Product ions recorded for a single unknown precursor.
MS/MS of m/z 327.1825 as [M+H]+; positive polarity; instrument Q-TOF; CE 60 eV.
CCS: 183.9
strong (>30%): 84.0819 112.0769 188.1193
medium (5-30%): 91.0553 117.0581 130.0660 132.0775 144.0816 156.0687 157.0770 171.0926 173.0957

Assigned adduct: [M+H]+. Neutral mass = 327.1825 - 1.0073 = 326.1752 Da.
10 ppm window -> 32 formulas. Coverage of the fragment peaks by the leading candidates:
C15H23FN4O3 -0.6 ppm, 92%
C9H24FN8O2P +2.6 ppm, 93%
C18H22N4O2 +2.9 ppm, 100%
C15H26N4O2S -7.4 ppm, 94%
C11H19FN10O +7.6 ppm, 95%
Result: C18H22N4O2 explains the most MS/MS signal at +2.9 ppm, RDBE 10.
Identify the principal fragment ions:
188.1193 C11H14N3+, loss of C7H9NO2
171.0926 C11H11N2+, loss of C7H12N2O2
157.0770 C10H9N2+, loss of C8H14N2O2
156.0687 C10H8N2+, loss of C8H15N2O2
112.0769 C6H10NO+, loss of C12H13N3O
91.0553 C7H7+, loss of C11H16N4O2
84.0819 C5H10N+, loss of C13H13N3O2; tetrahydropyridinium (piperidine type)
Identified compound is N-[1-methyl-3-(2-methylphenyl)-1H-pyrazol-5-yl]-2-(2-oxopiperidin-1-yl)acetamide; C18H22N4O2; Cc1ccccc1-c1cc(NC(=O)CN2CCCCC2=O)n(C)n1
